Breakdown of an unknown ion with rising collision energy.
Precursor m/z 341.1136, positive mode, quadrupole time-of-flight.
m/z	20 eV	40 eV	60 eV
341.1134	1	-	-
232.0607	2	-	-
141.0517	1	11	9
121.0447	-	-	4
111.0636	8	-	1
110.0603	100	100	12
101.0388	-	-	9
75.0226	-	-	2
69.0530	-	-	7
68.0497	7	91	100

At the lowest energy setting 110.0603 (C6H8NO+) is the base peak; at the highest, 68.0497 (C4H6N+) is.
Which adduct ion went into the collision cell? [M+H]+. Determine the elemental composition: C16H18F2N2O2S. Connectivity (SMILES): Cc1noc(C)c1CSCC(=O)NC(C)c1ccc(F)c(F)c1.
